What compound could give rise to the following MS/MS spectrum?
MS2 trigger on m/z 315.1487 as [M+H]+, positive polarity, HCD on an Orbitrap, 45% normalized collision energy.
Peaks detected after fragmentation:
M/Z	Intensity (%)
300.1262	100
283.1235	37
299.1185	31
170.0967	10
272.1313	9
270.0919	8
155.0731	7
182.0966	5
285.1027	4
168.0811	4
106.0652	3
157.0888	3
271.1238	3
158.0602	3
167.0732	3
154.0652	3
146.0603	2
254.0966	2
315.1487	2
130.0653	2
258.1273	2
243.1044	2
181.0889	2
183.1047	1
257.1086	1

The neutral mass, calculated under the [M+H]+ assumption, is 315.1487 - 1.0073 = 314.1414 Da.
Exam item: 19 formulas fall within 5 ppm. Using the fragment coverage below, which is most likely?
C11H16F2N8O -0.3 ppm, 99%
C21H18N2O -1.6 ppm, 99%
C8H17F3N8O2 -3.9 ppm, 88%
Fragment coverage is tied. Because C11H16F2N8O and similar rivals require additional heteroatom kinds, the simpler C21H18N2O is chosen (-1.6 ppm; RDBE 14).
Candidate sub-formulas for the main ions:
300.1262 C20H16N2O+, loss of a methyl radical (CH3)
299.1185 C20H15N2O+, loss of CH4
283.1235 C20H15N2+, loss of CH4O
272.1313 C19H16N2+, loss of C2H3O
270.0919 C19H12NO+, loss of dimethylamine or ethylamine (C2H7N)
170.0967 C12H12N+, loss of C9H7NO
155.0731 C11H9N+, loss of C10H10NO
Structural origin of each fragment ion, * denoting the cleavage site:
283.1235 *Nc1ccccc1C(*)=Cc1ccc(N(C)C)c2ccccc12
270.0919 *c1ccc(C=C2C(=O)Nc3ccccc32)c2ccccc12
170.0967 *c1ccc(N(C)C)c2ccccc12
Annotated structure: MAZ51 (C21H18N2O), CN(C)c1ccc(C=C2C(=O)Nc3ccccc32)c2ccccc12
